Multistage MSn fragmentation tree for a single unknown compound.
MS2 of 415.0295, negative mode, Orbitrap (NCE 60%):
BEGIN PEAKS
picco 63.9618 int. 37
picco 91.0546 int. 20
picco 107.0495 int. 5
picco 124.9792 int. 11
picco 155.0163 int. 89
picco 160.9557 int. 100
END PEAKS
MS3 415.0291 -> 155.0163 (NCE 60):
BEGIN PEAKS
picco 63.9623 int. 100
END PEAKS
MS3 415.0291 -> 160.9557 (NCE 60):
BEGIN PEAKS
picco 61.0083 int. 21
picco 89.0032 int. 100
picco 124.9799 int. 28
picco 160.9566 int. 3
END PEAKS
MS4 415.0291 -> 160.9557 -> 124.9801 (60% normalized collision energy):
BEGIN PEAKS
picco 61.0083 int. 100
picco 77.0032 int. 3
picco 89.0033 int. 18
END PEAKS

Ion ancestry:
C17H17Cl2N2O4S- -(C10H10Cl2N2O2)-> C7H7O2S-
C17H17Cl2N2O4S- -(C11H14N2O3S)-> C6H3Cl2O- -(ClH)-> C6H2ClO-
Question: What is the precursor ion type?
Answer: [M-H]-
Question: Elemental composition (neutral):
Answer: C17H18Cl2N2O4S
Question: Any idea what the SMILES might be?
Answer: Cc1ccc(S(=O)(=O)NNC(=O)CCCOc2ccc(Cl)cc2Cl)cc1
Question: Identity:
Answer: N'-[4-(2,4-dichlorophenoxy)butanoyl]-4-methylbenzenesulfonohydrazide
